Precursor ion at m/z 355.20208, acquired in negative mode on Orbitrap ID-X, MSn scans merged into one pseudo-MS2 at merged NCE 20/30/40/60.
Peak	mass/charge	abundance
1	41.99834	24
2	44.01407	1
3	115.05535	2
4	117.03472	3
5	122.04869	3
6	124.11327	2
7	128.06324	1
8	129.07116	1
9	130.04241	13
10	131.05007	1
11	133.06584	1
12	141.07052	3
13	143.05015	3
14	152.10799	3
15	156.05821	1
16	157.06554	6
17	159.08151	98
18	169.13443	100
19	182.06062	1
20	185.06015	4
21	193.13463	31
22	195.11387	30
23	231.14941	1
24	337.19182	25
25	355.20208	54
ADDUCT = [M-H]-
FORMULA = C21H28N2O3
SMILES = CC1(C)CCC(NC(=O)C2CC23CCOc2ccccc23)(C(N)=O)CC1
